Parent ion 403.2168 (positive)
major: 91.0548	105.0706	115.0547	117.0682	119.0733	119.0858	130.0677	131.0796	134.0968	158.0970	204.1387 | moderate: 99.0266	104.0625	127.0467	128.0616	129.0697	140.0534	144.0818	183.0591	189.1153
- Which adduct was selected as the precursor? [M+H]+
- Which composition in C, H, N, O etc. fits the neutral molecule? C21H30N4O2S
- Which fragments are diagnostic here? 91.0548 = benzyl/tropylium
- Compound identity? 3-[2-(2,4-dimethyl-1,3-thiazol-5-yl)ethyl]-1-[1-(4-methylphenyl)-2-(morpholin-4-yl)ethyl]urea
- SMILES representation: Cc1ccc(C(CN2CCOCC2)NC(=O)NCCc2sc(C)nc2C)cc1
- Which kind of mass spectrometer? Bruker timsTOF Pro 2
- CE: 60 eV
- Collision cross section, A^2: 194.1
